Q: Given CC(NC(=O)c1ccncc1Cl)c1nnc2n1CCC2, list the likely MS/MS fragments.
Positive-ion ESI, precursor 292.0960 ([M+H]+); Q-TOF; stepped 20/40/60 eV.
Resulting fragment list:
(84.985 11)|(108.056 8) "C5H6N3+"|(110.072 27) "C5H8N3+"|(111.995 24) "C5H3ClN+"
(136.088 58) "C7H10N3+"|(139.990 44) "C6H3ClNO+"|(249.054 15) "C11H10ClN4O+"|(292.097 100) "C13H15ClN5O+"
CCS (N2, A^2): 166.9
